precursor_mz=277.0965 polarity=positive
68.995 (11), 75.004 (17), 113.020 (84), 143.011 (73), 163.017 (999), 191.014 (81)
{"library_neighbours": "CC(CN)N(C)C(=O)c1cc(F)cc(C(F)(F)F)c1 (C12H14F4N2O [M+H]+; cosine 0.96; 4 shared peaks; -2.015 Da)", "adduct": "[M+H]+", "formula": "C12H12F4N2O", "rdbe": "6", "groups": "amide; primary amine; benzene ring; pyrrolidine; trifluoromethyl; aryl fluoride", "name": "(3R)-1-[4-fluoro-3-(trifluoromethyl)benzoyl]pyrrolidin-3-amine", "smiles": "NC1CCN(C(=O)c2ccc(F)c(C(F)(F)F)c2)C1", "instrument": "Bruker timsTOF Pro 2", "collision_energy": "60 eV", "ccs": "159.0"}
